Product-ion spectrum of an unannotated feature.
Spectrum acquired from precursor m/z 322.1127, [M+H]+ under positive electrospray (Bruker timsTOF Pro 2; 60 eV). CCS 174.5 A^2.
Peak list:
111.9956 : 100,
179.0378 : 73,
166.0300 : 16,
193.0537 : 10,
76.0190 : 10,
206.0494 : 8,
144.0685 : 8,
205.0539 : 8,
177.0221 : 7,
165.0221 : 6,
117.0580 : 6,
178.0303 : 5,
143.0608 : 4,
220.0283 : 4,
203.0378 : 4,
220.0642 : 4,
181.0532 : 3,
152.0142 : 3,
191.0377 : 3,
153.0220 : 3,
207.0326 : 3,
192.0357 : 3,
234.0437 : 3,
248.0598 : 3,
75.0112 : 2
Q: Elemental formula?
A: C16H17ClFN3O
Q: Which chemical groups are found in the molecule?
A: amide; pyridine; piperidine; pyrrolidine; imidazole; aryl chloride
Q: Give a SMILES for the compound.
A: CCc1nc2ccc(Cl)cn2c1C(=O)N1CC2C(CF)C2C1
